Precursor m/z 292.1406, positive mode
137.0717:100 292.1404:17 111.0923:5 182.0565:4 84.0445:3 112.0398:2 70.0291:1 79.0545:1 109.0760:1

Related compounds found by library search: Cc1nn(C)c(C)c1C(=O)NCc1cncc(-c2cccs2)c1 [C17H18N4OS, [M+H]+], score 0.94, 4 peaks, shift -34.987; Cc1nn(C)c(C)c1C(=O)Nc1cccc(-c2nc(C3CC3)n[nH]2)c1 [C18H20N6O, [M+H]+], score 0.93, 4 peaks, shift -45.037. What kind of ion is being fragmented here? [M+H]+. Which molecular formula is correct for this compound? C13H17N5O3. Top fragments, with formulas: 182.0565 C7H8N3O3+; 137.0717 C7H9N2O+; 111.0923 C6H11N2+. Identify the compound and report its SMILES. Cc1nn(C)c(C)c1C(=O)N1CCOCC1c1ncon1. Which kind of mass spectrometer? Bruker timsTOF Pro 2. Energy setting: stepped 20/40/60 eV. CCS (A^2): 167.3.
